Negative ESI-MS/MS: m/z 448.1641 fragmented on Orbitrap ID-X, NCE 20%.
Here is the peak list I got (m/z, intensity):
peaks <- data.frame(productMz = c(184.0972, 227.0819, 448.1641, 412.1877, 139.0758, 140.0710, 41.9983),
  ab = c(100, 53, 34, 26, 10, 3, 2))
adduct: [M+Cl]-
formula: C22H27N3O5
smiles: NC(=O)c1ccccc1Oc1ccc(NC(=O)NC(CCO)C2CCOCC2)cc1
